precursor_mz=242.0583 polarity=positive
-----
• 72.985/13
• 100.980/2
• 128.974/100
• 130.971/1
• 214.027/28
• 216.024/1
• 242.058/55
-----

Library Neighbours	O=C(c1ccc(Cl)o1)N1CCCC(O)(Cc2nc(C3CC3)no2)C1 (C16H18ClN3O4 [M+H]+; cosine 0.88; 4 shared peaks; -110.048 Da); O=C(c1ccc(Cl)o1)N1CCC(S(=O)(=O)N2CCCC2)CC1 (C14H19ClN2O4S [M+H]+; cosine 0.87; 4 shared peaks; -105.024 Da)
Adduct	[M+H-CH3OH]+
Candidate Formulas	C12H16ClNO4 (+1.7 ppm), C11H16NO5P (+2.3 ppm), C10H12FN3O5 (+4.2 ppm); 32 CHNOPSFCl formulas within 10 ppm
Formula	C12H16ClNO4
Neutral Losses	C2H4 (ethylene) to 214.027
Rdbe	5
Smiles	COCCC1COCCN1C(=O)c1ccc(Cl)o1
Instrument	Bruker timsTOF Pro 2
Collision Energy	20/40/60 eV combined
Ccs	147.3
